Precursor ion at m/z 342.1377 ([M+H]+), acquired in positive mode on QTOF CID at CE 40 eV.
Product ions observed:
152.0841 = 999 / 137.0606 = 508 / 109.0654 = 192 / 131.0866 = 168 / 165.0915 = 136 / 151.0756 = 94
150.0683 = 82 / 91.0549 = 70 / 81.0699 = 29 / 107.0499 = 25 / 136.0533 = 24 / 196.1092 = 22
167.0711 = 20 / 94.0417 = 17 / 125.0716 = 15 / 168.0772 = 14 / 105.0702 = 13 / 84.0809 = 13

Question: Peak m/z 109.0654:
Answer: C7H9O+
Question: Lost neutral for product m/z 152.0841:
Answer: C7H12NO3S
Question: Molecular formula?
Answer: C16H23NO5S
Question: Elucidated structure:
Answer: COc1cc(C)c(S(=O)(=O)CC(=O)NC2CCCC2)cc1OC
